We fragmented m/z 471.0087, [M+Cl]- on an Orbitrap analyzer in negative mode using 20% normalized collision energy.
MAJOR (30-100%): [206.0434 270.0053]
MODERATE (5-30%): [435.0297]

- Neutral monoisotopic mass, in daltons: 436.0385
- Which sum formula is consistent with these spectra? C19H17FN2O3S3
- Output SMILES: CSc1cccc(NC(=O)c2sccc2S(=O)(=O)N(C)c2ccc(F)cc2)c1
